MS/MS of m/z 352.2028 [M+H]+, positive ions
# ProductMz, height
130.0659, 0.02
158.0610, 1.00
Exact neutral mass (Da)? 351.1947
Predicted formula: C21H25N3O2
RDB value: 11
2D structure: C(=O)(NCC(c1ccco1)N1CCCCC1)c1cn(C)c2ccccc12
MS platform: Bruker timsTOF Pro 2
CE: 40 eV
Collision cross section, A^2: 188.1
